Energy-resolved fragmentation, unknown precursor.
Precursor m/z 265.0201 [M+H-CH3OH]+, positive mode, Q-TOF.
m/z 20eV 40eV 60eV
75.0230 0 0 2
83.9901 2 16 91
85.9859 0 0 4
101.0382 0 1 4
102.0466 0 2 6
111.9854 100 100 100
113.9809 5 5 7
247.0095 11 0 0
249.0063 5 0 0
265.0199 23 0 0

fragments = 247.0095 C12H8ClN2S+, 111.9854 C4H2NOS+, 83.9901 C3H2NS+
formula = C13H13ClN2O2S
smiles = COC(CNC(=O)c1cscn1)c1ccc(Cl)cc1
